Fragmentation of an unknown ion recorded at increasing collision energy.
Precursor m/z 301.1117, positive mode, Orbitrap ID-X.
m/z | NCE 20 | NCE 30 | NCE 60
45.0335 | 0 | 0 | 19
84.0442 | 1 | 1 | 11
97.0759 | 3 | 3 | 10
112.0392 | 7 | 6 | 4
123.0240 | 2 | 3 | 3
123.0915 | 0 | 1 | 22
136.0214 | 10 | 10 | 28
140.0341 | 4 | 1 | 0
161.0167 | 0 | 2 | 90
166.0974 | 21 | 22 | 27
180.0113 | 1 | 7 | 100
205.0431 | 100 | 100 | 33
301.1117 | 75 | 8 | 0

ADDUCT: [M+H]+
FRAGMENTS: 205.0431 C10H9N2OS+, 166.0974 C8H12N3O+, 161.0167 C8H5N2S+, 136.0214 C7H6NS+, 123.0915 C7H11N2+
FORMULA: C15H16N4OS
SMILES: Cc1cc(C)n(CCNC(=O)c2nc3ccccc3s2)n1
